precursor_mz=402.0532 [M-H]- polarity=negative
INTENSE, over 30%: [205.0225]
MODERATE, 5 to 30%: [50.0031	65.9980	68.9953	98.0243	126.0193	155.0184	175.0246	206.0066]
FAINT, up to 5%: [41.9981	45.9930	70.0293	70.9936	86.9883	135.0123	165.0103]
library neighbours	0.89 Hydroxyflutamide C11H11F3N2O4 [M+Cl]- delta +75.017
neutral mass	403.0603
formula	C13H11F6N3O5
precursor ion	C13H10F6N3O5-
fragments	205.0225 C7H4F3N2O2-, 175.0246 C7H4F3NO-, 155.0184 C7H3F2NO-, 126.0193 C5H4NO3-, 98.0243 C4H4NO2-, 68.9953 CF3-, 65.9980 C3NO-, 50.0031 C3N-
smiles	CC(O)(CNC(=O)C(F)(F)F)C(=O)Nc1ccc([N+](=O)[O-])c(C(F)(F)F)c1
name	Topilutamide
instrument	Orbitrap ID-X
collision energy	NCE 60%
